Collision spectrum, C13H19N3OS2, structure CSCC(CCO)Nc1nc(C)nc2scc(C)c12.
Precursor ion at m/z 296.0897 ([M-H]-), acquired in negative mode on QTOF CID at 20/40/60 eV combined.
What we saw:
• 126.995   3%
• 173.006   3%
• 178.045   73% <C8H8N3S->
• 216.055   3%
• 218.075   7%
• 248.087   48%
• 296.089   100%
Collision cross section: 179.9
